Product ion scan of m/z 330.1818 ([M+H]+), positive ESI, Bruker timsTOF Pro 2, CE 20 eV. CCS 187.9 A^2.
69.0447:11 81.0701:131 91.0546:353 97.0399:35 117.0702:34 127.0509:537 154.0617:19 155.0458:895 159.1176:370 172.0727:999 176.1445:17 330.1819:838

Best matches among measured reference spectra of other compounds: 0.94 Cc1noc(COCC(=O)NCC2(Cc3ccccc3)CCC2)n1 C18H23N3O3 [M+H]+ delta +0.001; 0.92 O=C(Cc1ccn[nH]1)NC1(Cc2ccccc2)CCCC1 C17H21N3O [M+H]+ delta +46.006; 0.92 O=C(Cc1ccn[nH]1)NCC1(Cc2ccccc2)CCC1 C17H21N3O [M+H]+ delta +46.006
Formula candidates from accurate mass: C18H23N3O3 (+1.8 ppm), C14H29ClFNO4 (-7.3 ppm), C15H24F5NO (-10.0 ppm); 36 CHNOPSFCl formulas within 10 ppm
Formula: C18H23N3O3
Which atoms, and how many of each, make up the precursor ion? C18H24N3O3+
Product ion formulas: 172.0727 C6H10N3O3+; 159.1176 C12H15+; 155.0458 C6H7N2O3+; 127.0509 C5H7N2O2+; 117.0702 C9H9+; 97.0399 C4H5N2O+; 91.0546 C7H7+; 81.0701 C6H9+
Please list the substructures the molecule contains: amide, benzene ring
Annotated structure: Cc1noc(COCC(=O)NC2CCC(c3ccccc3)CC2)n1
